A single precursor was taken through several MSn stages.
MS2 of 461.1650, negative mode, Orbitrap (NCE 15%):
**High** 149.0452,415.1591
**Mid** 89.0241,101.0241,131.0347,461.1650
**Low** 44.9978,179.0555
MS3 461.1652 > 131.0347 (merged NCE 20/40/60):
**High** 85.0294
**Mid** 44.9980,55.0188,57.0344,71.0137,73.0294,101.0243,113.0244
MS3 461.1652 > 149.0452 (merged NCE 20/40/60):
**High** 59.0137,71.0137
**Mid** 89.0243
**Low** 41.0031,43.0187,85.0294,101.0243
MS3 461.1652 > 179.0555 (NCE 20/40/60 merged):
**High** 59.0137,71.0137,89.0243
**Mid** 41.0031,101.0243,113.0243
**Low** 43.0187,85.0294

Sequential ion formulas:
C20H29O12- -(C15H22O8)-> C5H7O4-
C20H29O12- -(C15H20O7)-> C5H9O5-
C20H29O12- -(C14H18O6)-> C6H11O6-
State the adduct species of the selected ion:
[M+HCOO]-
Which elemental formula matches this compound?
C19H28O10
Which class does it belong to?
Organooxygen compounds / Carbohydrates and carbohydrate conjugates
Elucidated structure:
OCC1OC(OCCc2ccccc2)C(OC2OCC(O)C(O)C2O)C(O)C1O
Putative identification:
Phenethyl 2-O-(beta-D-xylopyranosyl)-beta-D-glucopyranoside
